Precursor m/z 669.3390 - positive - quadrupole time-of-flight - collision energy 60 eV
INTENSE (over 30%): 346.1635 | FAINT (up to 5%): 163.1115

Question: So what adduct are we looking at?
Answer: [2M+Na]+
Question: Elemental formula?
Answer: C18H21N5O
Question: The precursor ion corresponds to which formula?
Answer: C36H42N10NaO2+
Question: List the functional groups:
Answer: amide; nitrile; pyridine; piperidine; pyrazole
Question: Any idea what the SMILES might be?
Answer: Cc1cnn(CC2CCCCN2C(=O)c2ccc(C#N)c(C)n2)c1
